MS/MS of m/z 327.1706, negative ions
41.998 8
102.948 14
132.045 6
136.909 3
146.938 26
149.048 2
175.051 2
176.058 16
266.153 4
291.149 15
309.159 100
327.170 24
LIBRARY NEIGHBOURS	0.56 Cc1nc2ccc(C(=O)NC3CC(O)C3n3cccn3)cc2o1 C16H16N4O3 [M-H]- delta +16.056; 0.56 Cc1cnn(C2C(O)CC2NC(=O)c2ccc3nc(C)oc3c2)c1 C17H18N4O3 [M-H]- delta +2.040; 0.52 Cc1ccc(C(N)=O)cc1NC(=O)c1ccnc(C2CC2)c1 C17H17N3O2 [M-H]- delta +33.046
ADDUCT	[M-H]-
FORMULA	C19H24N2O3
NEUTRAL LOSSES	H2O (water) to 309.159, H4O2 (two waters) to 291.149
DIAGNOSTIC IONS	41.998 = cyanate
CLASS	Benzenoids > Benzene and substituted derivatives > Benzoic acids and derivatives
SMILES	CC(CCc1ccccc1)NCC(O)c1ccc(O)c(C(N)=O)c1
NAME	labetalol
INSTRUMENT	Orbitrap ID-X
COLLISION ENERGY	NCE 30%
